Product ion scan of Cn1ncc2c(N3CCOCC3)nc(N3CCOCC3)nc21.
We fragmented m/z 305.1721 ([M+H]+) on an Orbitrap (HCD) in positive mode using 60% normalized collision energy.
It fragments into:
mz,intensity,formula
44.049,8,C2H6N+
147.066,29,
148.062,10,C6H6N5+
149.082,10,
174.077,50,C8H8N5+
176.093,10,C8H10N5+
189.088,7,C8H9N6+
190.109,11,C9H12N5+
217.120,48,C10H13N6+
236.114,18,
261.146,100,C12H17N6O+
305.172,27,C14H21N6O2+
